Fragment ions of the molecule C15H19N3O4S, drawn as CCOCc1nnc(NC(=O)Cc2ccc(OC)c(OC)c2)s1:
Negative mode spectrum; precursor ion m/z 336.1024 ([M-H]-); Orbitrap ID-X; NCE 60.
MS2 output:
DOMINANT (above 30% of base peak):
57.975, 68.001, 72.986, 121.029, 136.052, 204.053, 219.077
INTERMEDIATE (5-30%):
41.014, 151.039, 158.039, 162.031, 189.030
MINOR (below 5%):
40.006, 56.001, 111.997, 122.037, 123.008, 135.044, 147.008, 168.042
